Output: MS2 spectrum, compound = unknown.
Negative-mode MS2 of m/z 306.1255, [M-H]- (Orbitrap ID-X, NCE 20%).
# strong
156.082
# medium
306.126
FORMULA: C18H17N3O2
SMILES: COc1ccc(NC(=O)C(c2ccccc2)n2cccc2)cn1
